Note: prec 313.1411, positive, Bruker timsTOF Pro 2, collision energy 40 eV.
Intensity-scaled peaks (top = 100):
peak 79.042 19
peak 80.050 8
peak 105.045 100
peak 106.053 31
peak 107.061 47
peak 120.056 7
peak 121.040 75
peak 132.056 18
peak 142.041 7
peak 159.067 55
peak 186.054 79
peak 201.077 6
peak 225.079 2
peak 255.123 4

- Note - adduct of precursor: [M+H]+
- Best-fit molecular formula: C15H16N6O2
- Propose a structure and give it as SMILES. CCC1(Cn2cc(-c3nc(-c4ccncc4)no3)nn2)COC1
